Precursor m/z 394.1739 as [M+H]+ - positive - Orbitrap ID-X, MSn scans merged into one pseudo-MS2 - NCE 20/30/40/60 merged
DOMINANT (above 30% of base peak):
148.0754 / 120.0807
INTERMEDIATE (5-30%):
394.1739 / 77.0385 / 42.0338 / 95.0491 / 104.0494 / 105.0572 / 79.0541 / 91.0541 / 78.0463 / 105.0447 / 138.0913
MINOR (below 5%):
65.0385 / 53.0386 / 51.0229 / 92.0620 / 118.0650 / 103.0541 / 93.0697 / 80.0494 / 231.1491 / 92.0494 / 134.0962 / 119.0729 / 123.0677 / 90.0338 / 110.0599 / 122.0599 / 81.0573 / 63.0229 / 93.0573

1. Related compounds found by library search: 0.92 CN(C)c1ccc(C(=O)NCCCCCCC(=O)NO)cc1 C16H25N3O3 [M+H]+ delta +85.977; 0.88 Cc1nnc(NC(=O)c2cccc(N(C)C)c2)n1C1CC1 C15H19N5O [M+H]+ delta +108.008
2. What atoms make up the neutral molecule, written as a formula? C20H22F3N3O2
3. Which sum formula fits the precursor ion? C20H23F3N3O2+
4. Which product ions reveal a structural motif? 77.0385 = phenyl
5. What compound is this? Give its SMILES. CN(C)c1cccc(C(=O)N2CCC(COc3cccc(C(F)(F)F)n3)C2)c1
